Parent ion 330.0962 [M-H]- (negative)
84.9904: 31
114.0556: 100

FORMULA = C15H16F3NO4
FRAGMENTS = 114.0556 C5H8NO2-, 84.9904 CF3O-
SMILES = O(c1ccccc1CCC(=O)N1CCCC1C(=O)O)C(F)(F)F
INSTRUMENT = Bruker timsTOF Pro 2
COLLISION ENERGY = 60 eV
CCS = 172.5
